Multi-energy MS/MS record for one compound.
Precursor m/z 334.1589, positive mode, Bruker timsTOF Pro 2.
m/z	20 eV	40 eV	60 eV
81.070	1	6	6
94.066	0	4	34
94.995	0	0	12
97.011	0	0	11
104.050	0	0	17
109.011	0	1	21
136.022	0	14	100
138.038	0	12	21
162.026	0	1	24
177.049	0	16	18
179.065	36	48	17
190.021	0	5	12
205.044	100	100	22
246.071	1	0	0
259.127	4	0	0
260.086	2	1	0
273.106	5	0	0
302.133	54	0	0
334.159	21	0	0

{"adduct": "[M+H]+", "fragments": "302.133 C16H20N3OS+; 205.044 C10H9N2OS+; 190.021 C9H6N2OS+; 179.065 C9H11N2S+; 177.049 C9H9N2S+; 162.026 C8H6N2S+; 104.050 C7H6N+; 94.066 C6H8N+", "formula": "C17H23N3O2S", "smiles": "COC(C)(CNC(=O)c1cc(-c2csc(C)n2)cn1C)C1CC1", "name": "N-(2-cyclopropyl-2-methoxypropyl)-1-methyl-4-(2-methyl-1,3-thiazol-4-yl)-1H-pyrrole-2-carboxamide"}
